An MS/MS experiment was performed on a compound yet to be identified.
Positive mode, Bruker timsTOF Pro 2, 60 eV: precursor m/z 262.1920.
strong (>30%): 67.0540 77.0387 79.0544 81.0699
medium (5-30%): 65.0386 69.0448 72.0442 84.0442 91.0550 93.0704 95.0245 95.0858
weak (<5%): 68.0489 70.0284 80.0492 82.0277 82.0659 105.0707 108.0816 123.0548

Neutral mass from [M+H]+: 262.1920 - 1.0073 = 261.1847 Da.
Note: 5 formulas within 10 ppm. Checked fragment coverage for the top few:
C12H24FN3O2 -2.0 ppm, 53%
C15H23N3O +2.3 ppm, 100%
C13H28NO2P -4.0 ppm, 51%
C14H28ClNO -4.7 ppm, 7%
C8H20FN9 +8.2 ppm, 81%
Formula C15H23N3O matches the most product ion signal (+2.3 ppm, 6 rings plus double bonds).
Fragments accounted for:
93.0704 C7H9+, loss of C8H15N3O
84.0442 C4H6NO+, loss of C11H18N2
81.0699 C6H9+, loss of C9H15N3O
79.0544 C6H7+, loss of C9H17N3O
77.0387 C6H5+, loss of C9H19N3O
69.0448 C3H5N2+, loss of C12H19NO
67.0540 C5H7+, loss of C10H17N3O
Best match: c1cn(CCC(=O)N2CC3(CCC3)C2C(C)C)cn1 [C15H23N3O]
Why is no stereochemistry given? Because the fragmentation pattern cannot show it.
